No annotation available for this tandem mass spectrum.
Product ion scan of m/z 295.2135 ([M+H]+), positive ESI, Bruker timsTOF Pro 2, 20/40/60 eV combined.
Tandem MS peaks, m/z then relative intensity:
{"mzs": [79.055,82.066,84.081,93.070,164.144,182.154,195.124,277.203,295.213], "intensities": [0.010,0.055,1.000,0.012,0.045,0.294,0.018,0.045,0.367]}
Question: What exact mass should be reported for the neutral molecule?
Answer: 294.2056
Question: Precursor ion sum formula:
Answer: C15H27N4O2+
Question: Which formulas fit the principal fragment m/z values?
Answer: 277.203 C15H25N4O+, 182.154 C11H20NO+, 164.144 C11H18N+, 84.081 C5H10N+, 82.066 C5H8N+
Question: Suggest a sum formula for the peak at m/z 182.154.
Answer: C11H20NO+
Question: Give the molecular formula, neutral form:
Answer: C15H26N4O2
Question: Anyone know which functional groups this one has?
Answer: alcohol, tertiary amine, aniline nitrogen, pyrrolidine
Question: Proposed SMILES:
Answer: CN(C)c1noc(CN2CCCC2C2CCCCC2O)n1
Question: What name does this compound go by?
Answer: 2-(1-{[3-(dimethylamino)-1,2,4-oxadiazol-5-yl]methyl}pyrrolidin-2-yl)cyclohexan-1-ol
